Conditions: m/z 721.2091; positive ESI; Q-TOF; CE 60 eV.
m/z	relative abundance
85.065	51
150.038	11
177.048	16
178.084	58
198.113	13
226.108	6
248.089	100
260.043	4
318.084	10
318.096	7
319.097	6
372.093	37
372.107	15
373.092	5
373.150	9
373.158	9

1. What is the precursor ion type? [2M+Na]+
2. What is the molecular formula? C16H19N3O4S
3. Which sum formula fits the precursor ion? C32H38N6NaO8S2+
4. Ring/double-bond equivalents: 9
5. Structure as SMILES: COC(C(=O)N1CCOCC1c1nc(-c2cccs2)no1)C1CC1
